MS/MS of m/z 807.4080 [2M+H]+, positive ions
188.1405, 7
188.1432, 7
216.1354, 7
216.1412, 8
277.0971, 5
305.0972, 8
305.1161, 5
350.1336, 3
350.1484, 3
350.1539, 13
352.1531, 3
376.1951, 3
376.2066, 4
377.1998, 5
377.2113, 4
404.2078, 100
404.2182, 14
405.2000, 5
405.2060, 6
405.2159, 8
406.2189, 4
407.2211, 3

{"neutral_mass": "403.2008", "formula": "C23H25N5O2", "smiles": "O=C(c1ccc(CNC(=O)c2ccc(-n3ccnn3)cc2)cc1)N1CCCCCC1", "name": "N-{[4-(azepane-1-carbonyl)phenyl]methyl}-4-(1H-1,2,3-triazol-1-yl)benzamide", "instrument": "Bruker timsTOF Pro 2", "collision_energy": "20/40/60 eV combined", "ccs": "282.6"}
